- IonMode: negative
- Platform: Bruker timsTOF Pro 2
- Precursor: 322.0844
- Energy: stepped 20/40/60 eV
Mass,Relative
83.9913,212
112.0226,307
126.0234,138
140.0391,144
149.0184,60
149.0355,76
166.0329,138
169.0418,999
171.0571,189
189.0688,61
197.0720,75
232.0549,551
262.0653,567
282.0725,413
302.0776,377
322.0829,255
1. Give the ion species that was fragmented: [M-H]-
2. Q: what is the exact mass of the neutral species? 323.0915
3. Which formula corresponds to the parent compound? C12H16F3N3O2S
4. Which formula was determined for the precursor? C12H15F3N3O2S-
5. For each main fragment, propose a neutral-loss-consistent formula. 282.0725 C12H13FN3O2S-; 262.0653 C12H12N3O2S-; 169.0418 C7H6FN2O2-
6. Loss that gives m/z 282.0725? F2H2
7. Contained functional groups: amide, tertiary amine, morpholine, thiazole, trifluoromethyl
8. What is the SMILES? CC(NC(=O)C1COCCN1CC(F)(F)F)c1nccs1
